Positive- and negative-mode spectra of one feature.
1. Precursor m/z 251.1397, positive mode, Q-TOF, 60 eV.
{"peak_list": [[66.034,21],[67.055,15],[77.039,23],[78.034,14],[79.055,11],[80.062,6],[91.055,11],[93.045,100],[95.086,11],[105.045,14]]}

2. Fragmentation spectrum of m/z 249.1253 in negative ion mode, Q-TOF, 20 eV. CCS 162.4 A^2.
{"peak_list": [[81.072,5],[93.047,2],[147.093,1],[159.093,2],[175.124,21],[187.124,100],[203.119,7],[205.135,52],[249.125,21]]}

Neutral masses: 250.1324 from 251.1397 as [M+H]+; 250.1326 from 249.1253 as [M-H]-.
- Suggest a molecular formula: C13H18N2O3
- Assign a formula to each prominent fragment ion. from the [M+H]+ precursor, 105.045 C6H5N2+, 93.045 C5H5N2+, 77.039 C6H5+, 67.055 C5H7+, 66.034 C4H4N+
- Give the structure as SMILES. O=C(O)c1cccc(NCC2(CCO)CCC2)n1
